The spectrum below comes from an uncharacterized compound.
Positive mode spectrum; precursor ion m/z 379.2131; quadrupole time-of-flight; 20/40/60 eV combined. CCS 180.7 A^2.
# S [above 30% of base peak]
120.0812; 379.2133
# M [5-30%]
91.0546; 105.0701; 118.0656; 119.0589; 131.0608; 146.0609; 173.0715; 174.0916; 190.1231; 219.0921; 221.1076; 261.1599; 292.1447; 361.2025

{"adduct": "[M+H]+", "formula": "C22H26N4O2", "smiles": "N(Cc1ccccc1CN1CCOCC1)C(=O)CCn1cnc2ccccc21"}
